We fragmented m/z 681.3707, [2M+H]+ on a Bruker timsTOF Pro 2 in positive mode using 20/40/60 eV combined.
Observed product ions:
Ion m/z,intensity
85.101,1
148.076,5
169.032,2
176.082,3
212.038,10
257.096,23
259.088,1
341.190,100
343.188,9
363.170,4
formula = C17H28N2O3S
fragments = 341.190 C17H29N2O3S+, 257.096 C11H17N2O3S+, 212.038 C9H10NO3S+, 148.076 C9H10NO+
groups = amide, sulfonamide, benzene ring
name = N-(3,3-dimethylbutan-2-yl)-2-[4-(dimethylsulfamoyl)phenyl]propanamide
smiles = c1cc(C(C)C(=O)NC(C)C(C)(C)C)ccc1S(=O)(=O)N(C)C
